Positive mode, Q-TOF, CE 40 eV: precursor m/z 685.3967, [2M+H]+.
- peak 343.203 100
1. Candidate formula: C20H26N2O3
2. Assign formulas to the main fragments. 343.203 C20H27N2O3+
